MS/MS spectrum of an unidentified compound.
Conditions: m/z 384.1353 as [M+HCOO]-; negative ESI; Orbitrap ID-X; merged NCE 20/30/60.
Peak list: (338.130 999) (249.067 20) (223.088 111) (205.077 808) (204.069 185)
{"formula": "C22H17N3O", "smiles": "Cc1cccc(NC(=O)c2cc(-c3ccncc3)nc3ccccc23)c1"}
